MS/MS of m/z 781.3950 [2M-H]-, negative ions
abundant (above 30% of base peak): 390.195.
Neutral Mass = 391.2008
Formula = C22H25N5O2
Fragments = 390.195 C22H24N5O2-
Rdbe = 13
Instrument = Bruker timsTOF Pro 2
Collision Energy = 20 eV
Ccs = 289.2
